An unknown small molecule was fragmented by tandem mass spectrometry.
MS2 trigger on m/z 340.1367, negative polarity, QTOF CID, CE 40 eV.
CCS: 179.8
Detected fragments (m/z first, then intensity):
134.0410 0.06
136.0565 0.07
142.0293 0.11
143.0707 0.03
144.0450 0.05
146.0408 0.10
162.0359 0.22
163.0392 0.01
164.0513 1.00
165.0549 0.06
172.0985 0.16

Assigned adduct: [M-H]-. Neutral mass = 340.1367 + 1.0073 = 341.1440 Da.
Elemental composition C17H21F2NO4 (+0.3 ppm, RDBE 7), picked from 47 formulas within 10 ppm.
Sub-formulas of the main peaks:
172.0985 C8H14NO3-, loss of C9H6F2O
164.0513 C9H7FNO-, loss of C8H13FO3
162.0359 C9H5FNO-, loss of C8H15FO3
146.0408 C9H5FN-, loss of C8H15FO4
142.0293 C9H4NO-, loss of C8H16F2O3
136.0565 C8H7FN-, loss of C9H13FO4
134.0410 C8H5FN-, loss of C9H15FO4
Give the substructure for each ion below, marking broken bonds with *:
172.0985 *NCC(C(=O)O)C1CCOCC1
With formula C17H21F2NO4, the structure that explains the spectrum is O=C(CCc1cccc(F)c1F)NCC(C(=O)O)C1CCOCC1.
